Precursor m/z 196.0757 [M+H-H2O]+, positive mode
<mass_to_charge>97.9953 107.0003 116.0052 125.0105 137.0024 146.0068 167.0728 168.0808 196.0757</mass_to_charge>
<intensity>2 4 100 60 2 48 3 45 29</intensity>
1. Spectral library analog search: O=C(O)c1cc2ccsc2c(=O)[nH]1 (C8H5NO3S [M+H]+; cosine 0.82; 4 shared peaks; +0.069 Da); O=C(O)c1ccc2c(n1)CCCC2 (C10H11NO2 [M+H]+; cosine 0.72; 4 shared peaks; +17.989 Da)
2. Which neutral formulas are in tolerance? C13H11NO2 (0.0 ppm), C6H11N7S (-3.2 ppm), C8H14F3NS (-4.3 ppm); 7 CHNOPSFCl formulas within 5 ppm
3. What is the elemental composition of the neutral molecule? C13H11NO2
4. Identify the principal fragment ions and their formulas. 168.0808 C12H10N+
5. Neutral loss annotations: CO (carbon monoxide) to 168.0808
6. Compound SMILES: O=C(O)c1nc2ccccc2cc1C1CC1
7. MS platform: Orbitrap ID-X
8. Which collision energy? NCE 20%
